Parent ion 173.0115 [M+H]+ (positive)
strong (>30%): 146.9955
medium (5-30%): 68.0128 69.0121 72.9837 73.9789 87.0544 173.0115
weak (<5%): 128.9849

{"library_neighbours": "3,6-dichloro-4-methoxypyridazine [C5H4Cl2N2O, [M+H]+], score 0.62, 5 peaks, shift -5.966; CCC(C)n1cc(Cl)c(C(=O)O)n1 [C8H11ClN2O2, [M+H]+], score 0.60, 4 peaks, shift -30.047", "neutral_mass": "172.0040", "candidate_formulas": "C6H5ClN2O2 (+1.6 ppm), C5H5N2O3P (+2.6 ppm)", "formula": "C6H5ClN2O2", "smiles": "Clc1cc2c(nn1)OCCO2", "name": "3-Chloro-6,7-dihydro-[1,4]dioxino[2,3-c]pyridazine", "instrument": "Orbitrap ID-X", "collision_energy": "45% (normalized)"}
